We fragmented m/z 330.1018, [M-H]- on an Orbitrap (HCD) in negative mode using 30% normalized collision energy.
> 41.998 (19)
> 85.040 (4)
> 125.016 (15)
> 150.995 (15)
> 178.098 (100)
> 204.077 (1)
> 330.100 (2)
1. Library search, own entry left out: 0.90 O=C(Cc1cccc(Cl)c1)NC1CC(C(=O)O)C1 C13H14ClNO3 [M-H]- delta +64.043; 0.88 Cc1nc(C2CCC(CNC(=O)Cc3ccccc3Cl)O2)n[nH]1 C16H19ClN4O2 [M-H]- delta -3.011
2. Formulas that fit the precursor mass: C10H17F4N5OS (+0.2 ppm), C14H21NO6S (+0.4 ppm), C8H20ClFN7O2P (+0.6 ppm), C17H18ClN3O2 (+1.0 ppm), C13H16F3N5S (+3.7 ppm); 26 CHNOPSFCl formulas within 5 ppm
3. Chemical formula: C17H18ClN3O2
4. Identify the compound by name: N-(2-{[(4-chlorophenyl)acetyl]amino}ethyl)-6-methylnicotinamide
5. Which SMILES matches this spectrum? C(CNC(=O)Cc1ccc(Cl)cc1)NC(=O)c1ccc(C)nc1
